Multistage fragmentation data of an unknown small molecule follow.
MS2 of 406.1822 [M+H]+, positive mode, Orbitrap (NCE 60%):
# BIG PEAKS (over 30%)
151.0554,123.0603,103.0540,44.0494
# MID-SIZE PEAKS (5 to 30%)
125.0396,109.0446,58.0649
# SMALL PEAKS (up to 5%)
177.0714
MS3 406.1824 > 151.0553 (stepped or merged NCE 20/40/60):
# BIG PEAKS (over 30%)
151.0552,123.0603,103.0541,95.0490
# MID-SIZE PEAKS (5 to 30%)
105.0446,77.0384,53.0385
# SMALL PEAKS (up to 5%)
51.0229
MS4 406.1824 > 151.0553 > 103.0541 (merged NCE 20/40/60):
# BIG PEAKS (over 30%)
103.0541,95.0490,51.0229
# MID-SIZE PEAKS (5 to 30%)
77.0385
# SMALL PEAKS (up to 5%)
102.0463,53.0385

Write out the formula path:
C22H26F2NO4+ -(C13H18FNO3)-> C9H8FO+ -(CHFO)-> C8H7+
{"formula": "C22H25F2NO4", "smiles": "Fc1ccc2c(c1)CCC(C(O)CNCC(O)C1CCc3cc(F)ccc3O1)O2", "name": "Levonebivolol"}
